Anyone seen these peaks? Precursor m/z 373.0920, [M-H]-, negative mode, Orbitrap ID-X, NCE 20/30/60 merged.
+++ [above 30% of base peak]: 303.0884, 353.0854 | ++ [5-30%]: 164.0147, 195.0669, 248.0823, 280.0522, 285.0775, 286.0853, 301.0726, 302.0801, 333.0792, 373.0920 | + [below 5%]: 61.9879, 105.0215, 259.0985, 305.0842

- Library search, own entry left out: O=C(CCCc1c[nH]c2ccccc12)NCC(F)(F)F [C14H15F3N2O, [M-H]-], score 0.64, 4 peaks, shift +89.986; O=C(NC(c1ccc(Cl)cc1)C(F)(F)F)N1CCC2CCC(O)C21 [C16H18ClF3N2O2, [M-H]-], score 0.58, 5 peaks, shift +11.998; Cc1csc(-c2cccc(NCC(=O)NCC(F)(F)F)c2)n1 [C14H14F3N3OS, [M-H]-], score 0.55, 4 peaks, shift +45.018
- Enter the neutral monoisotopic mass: 374.0991
- Formula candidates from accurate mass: C18H13F3N4O2 (+0.6 ppm), C15H22F4O2S2 (-1.2 ppm), C14H22Cl2F2N2O3 (+4.6 ppm), C15H19F5O3S (+4.7 ppm); 75 CHNOPSFCl formulas within 5 ppm
- Molecular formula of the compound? C18H13F3N4O2
- Top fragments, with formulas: 353.0854 C18H11F2N4O2-; 333.0792 C18H10FN4O2-; 303.0884 C17H11N4O2-; 301.0726 C17H9N4O2-; 285.0775 C17H9N4O-; 195.0669 C11H7N4-
- Annotated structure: c1ccnc(Nc2cccc(C(=O)Nc3ccc(OC(F)F)cc3F)c2)n1
